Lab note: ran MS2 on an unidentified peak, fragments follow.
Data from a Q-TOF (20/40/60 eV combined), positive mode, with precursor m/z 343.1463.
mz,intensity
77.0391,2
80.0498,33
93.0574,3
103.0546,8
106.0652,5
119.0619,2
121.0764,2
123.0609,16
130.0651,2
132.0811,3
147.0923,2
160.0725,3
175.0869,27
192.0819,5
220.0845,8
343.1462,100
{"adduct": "[M+H]+", "diagnostic_ions": "77.0391 = phenyl", "formula": "C19H19FN2O3", "rdbe": "11", "smiles": "O=C(O)C1CCC(=O)N(CCc2ccc(F)cc2)C1c1ccncc1"}
